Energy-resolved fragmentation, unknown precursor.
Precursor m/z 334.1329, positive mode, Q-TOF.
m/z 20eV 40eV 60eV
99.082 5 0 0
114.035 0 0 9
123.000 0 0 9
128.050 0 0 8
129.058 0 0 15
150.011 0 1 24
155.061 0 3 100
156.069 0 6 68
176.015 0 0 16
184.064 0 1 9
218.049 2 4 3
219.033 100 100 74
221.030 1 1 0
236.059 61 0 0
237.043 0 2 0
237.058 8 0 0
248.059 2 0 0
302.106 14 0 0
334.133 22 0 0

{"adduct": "[M+H]+", "fragments": "302.106 C16H17ClN3O+; 236.059 C11H11ClN3O+; 219.033 C11H8ClN2O+; 156.069 C10H8N2+", "formula": "C17H20ClN3O2", "smiles": "COCC(NC(=O)c1cc(C)n(-c2ccc(Cl)cc2)n1)C1CC1"}
